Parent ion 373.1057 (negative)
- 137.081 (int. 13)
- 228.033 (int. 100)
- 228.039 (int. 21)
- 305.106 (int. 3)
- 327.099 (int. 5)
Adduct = [M+HCOO]-
Neutral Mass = 328.1093
Candidate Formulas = C12H17ClF4N4 (-0.9 ppm), C14H20N2O5S (-5.5 ppm), C12H17ClN6O3 (+7.4 ppm); 66 CHNOPSFCl formulas within 10 ppm
Formula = C14H20N2O5S
Groups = ester, amide, sulfonamide, benzene ring
Smiles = CC(C)NC(=O)COC(=O)c1ccc(S(=O)(=O)N(C)C)cc1
Name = [(propan-2-yl)carbamoyl]methyl 4-(dimethylsulfamoyl)benzoate
Instrument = Bruker timsTOF Pro 2
Collision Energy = 20 eV
Ccs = 182.8
